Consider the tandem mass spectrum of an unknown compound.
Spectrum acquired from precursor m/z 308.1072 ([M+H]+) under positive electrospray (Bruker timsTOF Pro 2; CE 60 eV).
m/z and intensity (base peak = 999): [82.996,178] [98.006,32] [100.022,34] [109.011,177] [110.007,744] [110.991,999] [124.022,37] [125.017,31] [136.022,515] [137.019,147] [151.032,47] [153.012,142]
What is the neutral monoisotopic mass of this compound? 307.0991
Which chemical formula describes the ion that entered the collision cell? C14H18N3O3S+
Peak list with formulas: 153.012 C6H5N2OS+, 137.019 C6H5N2S+, 82.996 C4H3S+
Which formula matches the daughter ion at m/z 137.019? C6H5N2S+
To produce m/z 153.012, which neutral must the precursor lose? C8H13NO2
Best-fit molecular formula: C14H17N3O3S
Double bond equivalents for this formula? 8
What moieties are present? amide; morpholine; thiophene
Candidate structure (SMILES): CC1COCCN1C(=O)CCc1nnc(-c2ccsc2)o1
Compound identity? 1-(3-methylmorpholin-4-yl)-3-[5-(thiophen-3-yl)-1,3,4-oxadiazol-2-yl]propan-1-one
